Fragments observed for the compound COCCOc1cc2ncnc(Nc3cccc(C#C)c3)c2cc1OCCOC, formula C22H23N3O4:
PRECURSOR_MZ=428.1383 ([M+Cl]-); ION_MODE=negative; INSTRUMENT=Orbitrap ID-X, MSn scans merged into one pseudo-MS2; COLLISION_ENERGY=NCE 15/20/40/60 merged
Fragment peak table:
392.160 = 999 / 333.110 = 510 / 302.092 = 190
288.077 = 40 / 274.061 = 409 / 260.047 = 42
246.066 = 412 / 216.058 = 64
